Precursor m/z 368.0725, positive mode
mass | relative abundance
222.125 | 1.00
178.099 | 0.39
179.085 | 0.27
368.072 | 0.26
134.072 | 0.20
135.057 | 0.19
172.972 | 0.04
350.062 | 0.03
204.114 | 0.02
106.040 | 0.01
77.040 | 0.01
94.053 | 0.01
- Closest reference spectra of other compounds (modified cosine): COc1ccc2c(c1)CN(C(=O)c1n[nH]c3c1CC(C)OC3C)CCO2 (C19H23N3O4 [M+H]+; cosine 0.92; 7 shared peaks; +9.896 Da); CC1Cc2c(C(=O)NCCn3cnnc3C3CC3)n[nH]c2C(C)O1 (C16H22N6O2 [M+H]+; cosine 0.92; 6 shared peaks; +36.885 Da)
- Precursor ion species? [M+H]+
- Elemental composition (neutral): C14H18BrN5O2
- Which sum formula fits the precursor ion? C14H19BrN5O2+
- Which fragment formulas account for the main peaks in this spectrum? 222.125 C11H16N3O2+; 178.099 C9H12N3O+; 172.972 C5H6BrN2+; 135.057 C7H7N2O+; 134.072 C7H8N3+
- Name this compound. rac-(5R,7S)-N-[2-(4-bromo-1H-pyrazol-1-yl)ethyl]-5,7-dimethyl-1H,4H,5H,7H-pyrano[3,4-c]pyrazole-3-carboxamide
- Structure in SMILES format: CC1Cc2c(C(=O)NCCn3cc(Br)cn3)n[nH]c2C(C)O1
- MS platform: Bruker timsTOF Pro 2
- CE: 20/40/60 eV combined
- CCS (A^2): 181.7
